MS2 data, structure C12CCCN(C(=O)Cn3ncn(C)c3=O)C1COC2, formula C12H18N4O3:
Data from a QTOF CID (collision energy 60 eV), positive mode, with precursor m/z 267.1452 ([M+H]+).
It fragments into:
Intense (over 30%): m/z 110.097 [C7H12N+] 112.051 [C4H6N3O+]
Moderate (5 to 30%): m/z 77.038 [C6H5+] 81.070 [C6H9+] 94.066 [C6H8N+] 95.073 [C6H9N+] 96.081 [C6H10N+] 128.107 [C7H14NO+]
